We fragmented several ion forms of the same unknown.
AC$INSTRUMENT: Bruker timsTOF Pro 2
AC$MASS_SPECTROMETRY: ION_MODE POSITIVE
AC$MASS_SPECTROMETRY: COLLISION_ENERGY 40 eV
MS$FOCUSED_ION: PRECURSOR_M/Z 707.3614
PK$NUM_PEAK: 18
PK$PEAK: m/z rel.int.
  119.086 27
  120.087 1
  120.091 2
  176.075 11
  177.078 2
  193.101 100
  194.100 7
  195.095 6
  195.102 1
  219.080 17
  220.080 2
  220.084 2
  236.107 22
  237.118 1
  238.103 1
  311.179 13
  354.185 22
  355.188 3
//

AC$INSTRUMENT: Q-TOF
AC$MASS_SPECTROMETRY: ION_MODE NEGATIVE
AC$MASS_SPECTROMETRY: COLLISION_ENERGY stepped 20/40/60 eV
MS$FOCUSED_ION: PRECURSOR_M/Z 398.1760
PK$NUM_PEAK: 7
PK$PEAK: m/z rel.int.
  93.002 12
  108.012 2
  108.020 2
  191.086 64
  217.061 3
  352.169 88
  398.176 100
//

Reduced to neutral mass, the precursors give 353.1771 from 707.3614 as [2M+H]+, 353.1778 from 398.1760 as [M+HCOO]-.
1. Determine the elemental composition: C17H27N3O3S
2. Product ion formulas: from the [M+HCOO]- precursor, 352.169 C17H26N3O3S-, 191.086 C7H15N2O2S-, 93.002 C2H5O2S-
3. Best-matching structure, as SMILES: CCS(=O)(=O)N1CCC(NC(=O)NC(C)c2ccccc2C)CC1
4. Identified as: 3-[1-(ethanesulfonyl)piperidin-4-yl]-1-[1-(2-methylphenyl)ethyl]urea
